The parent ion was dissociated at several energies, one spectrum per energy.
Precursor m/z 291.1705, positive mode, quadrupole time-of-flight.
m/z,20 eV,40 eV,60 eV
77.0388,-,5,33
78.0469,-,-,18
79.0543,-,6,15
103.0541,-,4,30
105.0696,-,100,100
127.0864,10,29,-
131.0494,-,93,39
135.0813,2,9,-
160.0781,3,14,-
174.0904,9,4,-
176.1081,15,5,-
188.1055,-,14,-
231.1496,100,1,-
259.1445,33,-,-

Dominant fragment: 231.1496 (C14H19N2O+) at low energy, 105.0696 (C8H9+) at high energy.
Question: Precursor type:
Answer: [M+H]+
Question: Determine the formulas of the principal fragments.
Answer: 259.1445 C15H19N2O2+, 231.1496 C14H19N2O+, 176.1081 C11H14NO+, 160.0781 C10H10NO+, 131.0494 C9H7O+, 127.0864 C6H11N2O+, 105.0696 C8H9+, 103.0541 C8H7+
Question: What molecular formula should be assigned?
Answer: C16H22N2O3
Question: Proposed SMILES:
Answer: COCc1cccc(CC(=O)N2CCCNC(=O)C2C)c1
